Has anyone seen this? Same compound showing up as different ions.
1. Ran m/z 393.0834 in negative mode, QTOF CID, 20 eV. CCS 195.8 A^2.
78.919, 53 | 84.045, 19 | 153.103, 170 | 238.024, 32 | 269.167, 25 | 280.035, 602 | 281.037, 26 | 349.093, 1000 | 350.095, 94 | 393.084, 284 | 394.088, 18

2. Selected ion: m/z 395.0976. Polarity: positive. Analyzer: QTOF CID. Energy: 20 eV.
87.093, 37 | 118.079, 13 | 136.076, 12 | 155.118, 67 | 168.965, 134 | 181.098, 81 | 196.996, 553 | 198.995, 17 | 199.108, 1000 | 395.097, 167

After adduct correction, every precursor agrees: 394.0907 from 393.0834 as [M-H]-, 394.0903 from 395.0976 as [M+H]+.
Composition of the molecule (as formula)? C18H23BrN2O3. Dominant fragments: from the [M-H]- precursor, 349.093 C17H22BrN2O-, 280.035 C13H15BrNO-, 238.024 C11H13BrN-, 153.103 C8H13N2O-, 78.919 Br-. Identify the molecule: 1-{4-[1-(4-bromophenyl)propyl]piperazine-1-carbonyl}cyclopropane-1-carboxylic acid. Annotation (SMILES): c1(Br)ccc(C(CC)N2CCN(C(=O)C3(C(=O)O)CC3)CC2)cc1.
